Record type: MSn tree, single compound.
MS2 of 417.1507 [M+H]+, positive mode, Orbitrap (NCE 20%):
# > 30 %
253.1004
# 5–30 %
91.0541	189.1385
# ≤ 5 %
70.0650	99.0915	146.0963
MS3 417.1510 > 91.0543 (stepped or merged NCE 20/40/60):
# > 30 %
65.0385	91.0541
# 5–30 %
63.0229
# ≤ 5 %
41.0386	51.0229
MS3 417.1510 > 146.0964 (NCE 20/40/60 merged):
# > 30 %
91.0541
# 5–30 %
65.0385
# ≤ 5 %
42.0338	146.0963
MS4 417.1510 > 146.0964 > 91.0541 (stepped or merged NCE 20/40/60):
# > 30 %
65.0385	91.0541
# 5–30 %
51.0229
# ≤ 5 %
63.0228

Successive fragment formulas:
C19H22FN6O2S+ -(C12H15FN6O2S)-> C7H7+
- What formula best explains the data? C19H21FN6O2S
- Structure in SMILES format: O=S(=O)(Cc1ccccc1)N1CCN(Cc2nnnn2-c2cccc(F)c2)CC1
